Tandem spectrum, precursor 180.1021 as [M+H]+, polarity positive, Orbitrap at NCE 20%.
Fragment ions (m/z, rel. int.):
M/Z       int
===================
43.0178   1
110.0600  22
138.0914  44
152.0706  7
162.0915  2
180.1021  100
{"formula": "C10H13NO2", "class": "Benzenoids > Benzene and substituted derivatives > Anilides", "smiles": "CCOc1ccc(NC(C)=O)cc1", "name": "phenacetin"}
